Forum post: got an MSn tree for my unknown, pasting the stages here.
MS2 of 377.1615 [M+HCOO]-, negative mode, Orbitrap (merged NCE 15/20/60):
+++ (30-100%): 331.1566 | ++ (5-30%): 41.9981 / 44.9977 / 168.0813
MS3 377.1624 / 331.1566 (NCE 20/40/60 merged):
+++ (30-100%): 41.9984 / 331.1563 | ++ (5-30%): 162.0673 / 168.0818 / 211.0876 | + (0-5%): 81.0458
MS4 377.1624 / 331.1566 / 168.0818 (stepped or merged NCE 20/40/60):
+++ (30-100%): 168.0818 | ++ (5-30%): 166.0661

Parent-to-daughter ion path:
C21H21N4O3-, minus CH2O2 gives C20H19N4O-, minus C8H9N3O gives C12H10N-
Q: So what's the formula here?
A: C20H20N4O
Q: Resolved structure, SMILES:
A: O=C(NC1CCc2nc[nH]c2C1)c1cc(C2CC2)nc2ccccc12
